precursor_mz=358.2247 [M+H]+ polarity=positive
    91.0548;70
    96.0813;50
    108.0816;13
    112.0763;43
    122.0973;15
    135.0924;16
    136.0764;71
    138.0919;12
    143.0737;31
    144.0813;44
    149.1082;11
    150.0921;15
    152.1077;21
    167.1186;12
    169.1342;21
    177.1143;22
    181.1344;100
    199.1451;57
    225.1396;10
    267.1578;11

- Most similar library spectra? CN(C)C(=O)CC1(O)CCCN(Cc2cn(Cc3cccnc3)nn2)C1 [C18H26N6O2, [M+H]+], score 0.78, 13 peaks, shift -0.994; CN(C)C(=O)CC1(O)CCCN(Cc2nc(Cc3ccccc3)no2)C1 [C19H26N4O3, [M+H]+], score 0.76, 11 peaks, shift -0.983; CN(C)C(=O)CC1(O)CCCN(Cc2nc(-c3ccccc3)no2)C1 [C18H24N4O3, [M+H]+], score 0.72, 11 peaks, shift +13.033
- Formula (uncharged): C19H27N5O2
- Assign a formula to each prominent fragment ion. 199.1451 C10H19N2O2+; 181.1344 C10H17N2O+; 177.1143 C9H13N4+; 169.1342 C9H17N2O+; 136.0764 C8H10NO+; 112.0763 C6H10NO+; 96.0813 C6H10N+; 91.0548 C7H7+
- SMILES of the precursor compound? CN(C)C(=O)CC1(O)CCCN(Cc2cnnn2Cc2ccccc2)C1
- Which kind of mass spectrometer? Bruker timsTOF Pro 2
- Energy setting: 40 eV
- CCS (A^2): 182.5
